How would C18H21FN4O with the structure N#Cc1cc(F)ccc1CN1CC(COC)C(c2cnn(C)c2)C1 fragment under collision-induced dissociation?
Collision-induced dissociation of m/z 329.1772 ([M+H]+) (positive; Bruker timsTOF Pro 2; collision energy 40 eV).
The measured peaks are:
big peaks, over 30% | 134.041 [C8H5FN+]
mid-size peaks, 5 to 30% | 95.061 [C5H7N2+] 121.077 [C7H9N2+] 135.092 163.067 [C9H8FN2+] 167.119 [C9H15N2O+] 189.083 [C11H10FN2+]
small peaks, up to 5% | 94.065 [C6H8N+] 107.030 [C7H4F+] 133.076 [C8H9N2+] 147.092 [C9H11N2+] 153.103 [C8H13N2O+] 255.105 [C14H12FN4+] 329.177 [C18H22FN4O+]
